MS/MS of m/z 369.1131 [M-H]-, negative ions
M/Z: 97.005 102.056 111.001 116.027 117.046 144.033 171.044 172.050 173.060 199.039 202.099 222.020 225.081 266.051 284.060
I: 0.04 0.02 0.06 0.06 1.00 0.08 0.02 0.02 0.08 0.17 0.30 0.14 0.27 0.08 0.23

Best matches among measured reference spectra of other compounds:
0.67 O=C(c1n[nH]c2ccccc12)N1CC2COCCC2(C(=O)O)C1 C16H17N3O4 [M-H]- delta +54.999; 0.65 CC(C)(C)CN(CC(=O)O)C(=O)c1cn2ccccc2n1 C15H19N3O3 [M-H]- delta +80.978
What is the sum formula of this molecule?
C19H19ClN4O2
Fragmentation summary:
225.081 C11H14ClN2O-; 222.020 C10H7ClN2O2-; 202.099 C11H12N3O-; 117.046 C7H5N2-; 111.001 C6H4Cl-
How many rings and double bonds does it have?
12
Connectivity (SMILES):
CCN(CC(=O)NCc1ccc(Cl)cc1)C(=O)c1n[nH]c2ccccc12
Instrument:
Bruker timsTOF Pro 2
Which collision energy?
40 eV
Collision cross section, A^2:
189.6
